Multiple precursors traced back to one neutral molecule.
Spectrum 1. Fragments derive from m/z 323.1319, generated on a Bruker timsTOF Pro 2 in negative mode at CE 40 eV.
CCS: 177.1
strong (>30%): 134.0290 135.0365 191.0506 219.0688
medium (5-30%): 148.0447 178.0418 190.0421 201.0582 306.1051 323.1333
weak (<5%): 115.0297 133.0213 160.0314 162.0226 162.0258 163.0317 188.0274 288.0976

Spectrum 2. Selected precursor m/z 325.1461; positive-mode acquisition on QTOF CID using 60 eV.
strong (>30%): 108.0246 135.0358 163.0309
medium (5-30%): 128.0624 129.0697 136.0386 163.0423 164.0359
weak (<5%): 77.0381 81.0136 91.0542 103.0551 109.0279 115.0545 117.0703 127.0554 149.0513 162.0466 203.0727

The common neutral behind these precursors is 324.1392 from 323.1319 as [M-H]-; 324.1388 from 325.1461 as [M+H]+.
Candidate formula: C18H17FN4O
Interpreted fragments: from the [M-H]- precursor, 306.1051 C18H13FN3O-; 219.0688 C10H8FN4O-; 201.0582 C10H6FN4-; 135.0365 C7H4FN2-; 134.0290 C7H3FN2-
Structure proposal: NC1CN(C(=O)c2cc(F)cc3[nH]cnc23)CC1c1ccccc1
